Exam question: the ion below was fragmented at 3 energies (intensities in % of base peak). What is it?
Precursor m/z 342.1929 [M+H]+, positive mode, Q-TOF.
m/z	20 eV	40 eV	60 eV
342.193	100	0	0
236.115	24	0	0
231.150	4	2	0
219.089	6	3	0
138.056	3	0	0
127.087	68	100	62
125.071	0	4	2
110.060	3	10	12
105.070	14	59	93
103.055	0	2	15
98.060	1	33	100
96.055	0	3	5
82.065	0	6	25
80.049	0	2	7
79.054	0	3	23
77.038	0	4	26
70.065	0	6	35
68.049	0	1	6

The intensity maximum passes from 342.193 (C18H24N5O2+) at low energy to 98.060 (C5H8NO+) at high energy.
Formula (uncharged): C18H23N5O2
Compound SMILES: c1(C)cccc(Cn2[nH]ccc2=NC(=O)CN2CCC(C(N)=O)C2)c1
Structure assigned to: 1-[({2-[(3-methylphenyl)methyl]-2,3-dihydro-1H-pyrazol-3-ylidene}carbamoyl)methyl]pyrrolidine-3-carboxamide
